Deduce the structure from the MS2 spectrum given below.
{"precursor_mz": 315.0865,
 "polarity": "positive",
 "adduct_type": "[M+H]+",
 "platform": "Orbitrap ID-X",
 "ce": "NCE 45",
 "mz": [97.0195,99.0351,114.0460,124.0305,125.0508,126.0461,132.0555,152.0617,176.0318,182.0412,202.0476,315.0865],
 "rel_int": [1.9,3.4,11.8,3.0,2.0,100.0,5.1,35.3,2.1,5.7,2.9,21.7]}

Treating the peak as [M+H]+ leaves a neutral of 315.0865 - 1.0073 = 314.0792 Da.
The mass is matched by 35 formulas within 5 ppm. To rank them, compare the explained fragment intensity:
C13H10F4N4O +0.5 ppm, 100%
C11H7FN10O +1.2 ppm, 100%
C11H15FN6S2 +2.7 ppm, 100%
C9H12FN8O2P -4.0 ppm, 100%
Fragment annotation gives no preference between C13H10F4N4O and C11H7FN10O; C13H10F4N4O is the formula (+0.5 ppm, RDBE 9).
MS2 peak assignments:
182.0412 C9H6F2NO+, loss of C4H5F2N3
152.0617 C7H7FN3+, loss of C6H4F3NO
132.0555 C7H6N3+, loss of C6H5F4NO
126.0461 C5H5FN3+, loss of C8H6F3NO
124.0305 C5H3FN3+, loss of C8H8F3NO
114.0460 C4H5FN3+, loss of C9H6F3NO
99.0351 C4H4FN2+, loss of C9H7F3N2O
Q: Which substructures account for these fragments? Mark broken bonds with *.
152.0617 *C1CN(c2ncncc2F)C1
132.0555 *c1cncnc1N1CC(*)C1
114.0460 *N(*)c1ncncc1F
99.0351 *c1ncncc1F
Solution: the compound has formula C13H10F4N4O and SMILES Fc1cncnc1N1CC(Oc2ccnc(C(F)(F)F)c2)C1.
